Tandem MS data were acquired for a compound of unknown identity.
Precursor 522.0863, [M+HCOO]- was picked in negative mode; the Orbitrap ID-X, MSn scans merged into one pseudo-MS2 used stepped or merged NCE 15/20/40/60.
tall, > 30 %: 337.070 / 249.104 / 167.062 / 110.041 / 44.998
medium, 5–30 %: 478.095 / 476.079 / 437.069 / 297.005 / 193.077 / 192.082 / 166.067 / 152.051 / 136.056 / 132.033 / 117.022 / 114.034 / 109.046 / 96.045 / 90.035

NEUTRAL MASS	477.0883
PRECURSOR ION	C22H16F4N5O4S-
FRAGMENTS	478.095 C21H16F4N5O2S-, 110.041 C6H5FN-, 96.045 C5H6NO-
FORMULA	C21H15F4N5O2S
RDBE	15
CLASS	Organoheterocyclic compounds > Azolidines > Imidazolidines
GROUPS	amide; lactam; aniline nitrogen; nitrile; benzene ring; pyridine; trifluoromethyl
SMILES	CNC(=O)c1ccc(N2C(=S)N(c3cnc(C#N)c(C(F)(F)F)c3)C(=O)C23CCC3)cc1F
NAME	apalutamide
